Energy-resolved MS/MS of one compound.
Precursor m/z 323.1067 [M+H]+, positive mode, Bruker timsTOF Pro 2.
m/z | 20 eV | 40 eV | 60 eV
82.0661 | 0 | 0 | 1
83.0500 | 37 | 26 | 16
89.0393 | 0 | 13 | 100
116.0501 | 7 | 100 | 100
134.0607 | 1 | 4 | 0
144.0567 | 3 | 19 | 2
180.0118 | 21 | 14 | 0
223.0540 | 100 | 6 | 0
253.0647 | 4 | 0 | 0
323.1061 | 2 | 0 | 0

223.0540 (C10H11N2O2S+) is most intense at low collision energy but is overtaken by 89.0393 (C7H5+) at high collision energy.
Q: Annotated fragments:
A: 223.0540 C10H11N2O2S+; 180.0118 C8H6NO2S+; 116.0501 C8H6N+; 89.0393 C7H5+; 83.0500 C5H7O+
Q: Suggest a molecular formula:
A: C15H18N2O4S
Q: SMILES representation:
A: Cc1cc(S(=O)(=O)N2CCOCC23CCOC3)ccc1C#N
Q: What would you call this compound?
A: 4-{2,9-dioxa-6-azaspiro[4.5]decane-6-sulfonyl}-2-methylbenzonitrile
